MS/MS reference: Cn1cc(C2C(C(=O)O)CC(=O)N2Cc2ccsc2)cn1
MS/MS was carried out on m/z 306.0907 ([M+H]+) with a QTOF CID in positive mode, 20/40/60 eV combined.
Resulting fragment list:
+ [up to 5%]: 83.060; 94.065; 95.060; 99.006; 179.065 | ++ [5 to 30%]: 121.076; 165.067; 193.062; 222.087; 306.092 | +++ [over 30%]: 97.011
